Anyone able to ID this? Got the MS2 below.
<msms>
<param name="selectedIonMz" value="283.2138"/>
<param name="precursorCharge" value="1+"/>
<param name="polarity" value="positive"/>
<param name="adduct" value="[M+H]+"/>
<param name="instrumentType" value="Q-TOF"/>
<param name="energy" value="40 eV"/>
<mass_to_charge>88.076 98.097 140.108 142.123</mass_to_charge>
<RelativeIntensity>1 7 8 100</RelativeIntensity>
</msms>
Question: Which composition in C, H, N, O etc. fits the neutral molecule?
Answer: C14H26N4O2
Question: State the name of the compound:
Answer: 2-[4-({[(5-ethyl-1,2,4-oxadiazol-3-yl)methyl](methyl)amino}methyl)piperidin-1-yl]ethan-1-ol
Question: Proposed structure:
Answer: CCc1nc(CN(C)CC2CCN(CCO)CC2)no1
